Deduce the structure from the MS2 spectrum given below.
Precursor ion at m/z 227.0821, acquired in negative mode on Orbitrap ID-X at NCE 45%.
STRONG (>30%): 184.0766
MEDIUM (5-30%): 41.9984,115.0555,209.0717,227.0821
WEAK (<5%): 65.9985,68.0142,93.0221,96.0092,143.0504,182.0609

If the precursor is [M-H]-, then M = 227.0821 + 1.0073 = 228.0894 Da.
Even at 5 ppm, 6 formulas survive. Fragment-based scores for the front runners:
C13H12N2O2 -2.2 ppm, 100%
C5H14ClFN6O -3.5 ppm, 98%
C6H9FN8O +4.6 ppm, 31%
Most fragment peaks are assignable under C13H12N2O2, so it is kept (-2.2 ppm, RDBE 9).
Annotated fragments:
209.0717 C13H9N2O-, loss of water (H2O)
184.0766 C12H10NO-, loss of isocyanic acid (CHNO)
41.9984 CNO-, loss of C12H11NO; cyanate
Substructure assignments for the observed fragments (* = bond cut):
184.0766 *c1c[nH]c(Cc2ccccc2)cc1=O
Result: Aspernigrin A | C13H12N2O2 | NC(=O)c1c[nH]c(Cc2ccccc2)cc1=O
Which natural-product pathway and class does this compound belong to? Alkaloids > Nicotinic acid alkaloids > Pyridine alkaloids
